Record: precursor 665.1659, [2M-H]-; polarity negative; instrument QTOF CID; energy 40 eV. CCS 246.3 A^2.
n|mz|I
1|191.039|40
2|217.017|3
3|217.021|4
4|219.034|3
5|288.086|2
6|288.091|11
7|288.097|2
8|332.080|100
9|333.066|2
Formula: C16H16ClN3O3
Smiles: Cc1c(C(=O)N2CCCC2C(=O)O)cnn1-c1cccc(Cl)c1
